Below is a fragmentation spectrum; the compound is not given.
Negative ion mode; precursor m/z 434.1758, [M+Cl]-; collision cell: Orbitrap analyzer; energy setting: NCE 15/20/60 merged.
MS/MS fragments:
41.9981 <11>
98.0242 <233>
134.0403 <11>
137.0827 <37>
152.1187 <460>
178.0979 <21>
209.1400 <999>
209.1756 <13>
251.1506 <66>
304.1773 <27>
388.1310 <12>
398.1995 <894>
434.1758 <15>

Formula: C21H26FN5O2
Smiles: CC(=O)NC(Cc1c[nH]c2cc(F)ccc12)C(=O)Nc1cc(CC(C)(C)C)[nH]n1
